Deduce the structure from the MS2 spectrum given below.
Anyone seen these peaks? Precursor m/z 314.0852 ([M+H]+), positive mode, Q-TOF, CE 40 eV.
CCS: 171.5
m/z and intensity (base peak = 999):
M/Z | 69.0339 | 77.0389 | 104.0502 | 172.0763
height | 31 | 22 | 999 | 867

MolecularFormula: C17H15NO3S. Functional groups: sulfone, benzene ring. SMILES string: Cc1oc(-c2ccccc2)nc1CS(=O)(=O)c1ccccc1.
